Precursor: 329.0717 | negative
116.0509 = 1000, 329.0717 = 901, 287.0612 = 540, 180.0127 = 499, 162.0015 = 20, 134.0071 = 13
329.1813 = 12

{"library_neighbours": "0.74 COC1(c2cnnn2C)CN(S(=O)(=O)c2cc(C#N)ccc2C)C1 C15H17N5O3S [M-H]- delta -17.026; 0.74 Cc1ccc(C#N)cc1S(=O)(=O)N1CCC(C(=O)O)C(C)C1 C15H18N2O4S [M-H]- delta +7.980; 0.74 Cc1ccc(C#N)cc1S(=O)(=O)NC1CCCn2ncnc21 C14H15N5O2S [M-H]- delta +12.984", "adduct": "[M-H]-", "formula": "C15H14N4O3S", "fragments": "287.0612 C13H11N4O2S-; 180.0127 C8H6NO2S-; 116.0509 C8H6N-", "neutral_losses": "C2H2O (ketene) to 287.0612", "smiles": "CC(=O)Nc1ncccc1NS(=O)(=O)c1cc(C#N)ccc1C", "instrument": "Bruker timsTOF Pro 2", "collision_energy": "20/40/60 eV combined", "ccs": "171.2"}
